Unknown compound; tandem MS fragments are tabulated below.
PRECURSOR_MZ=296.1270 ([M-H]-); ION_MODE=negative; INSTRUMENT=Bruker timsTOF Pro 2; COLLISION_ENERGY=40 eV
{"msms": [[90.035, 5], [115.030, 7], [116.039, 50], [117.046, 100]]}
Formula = C14H15N7O
Rdbe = 11
Groups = amide; benzene ring; pyrazole
Smiles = Cc1nn(C)c(C)c1NC(=O)c1ccc(-n2cnnn2)cc1
Name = 4-(1H-1,2,3,4-tetrazol-1-yl)-N-(1,3,5-trimethyl-1H-pyrazol-4-yl)benzamide
